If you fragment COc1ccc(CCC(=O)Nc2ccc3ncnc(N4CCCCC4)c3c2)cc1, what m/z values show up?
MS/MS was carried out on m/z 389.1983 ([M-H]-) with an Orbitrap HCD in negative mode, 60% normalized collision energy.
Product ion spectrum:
41.998 [7.6] [CNO-], 119.050 [100.0] [C8H7O-], 145.029 [3.1] [C9H5O2-], 158.060 [20.9] [C8H6N4-], 159.067 [5.0] [C8H7N4-], 183.067 [5.5] [C10H7N4-], 227.130 [63.9] [C13H15N4-], 267.126 [25.6] [C15H15N4O-], 330.163 [6.2], 389.201 [4.5]
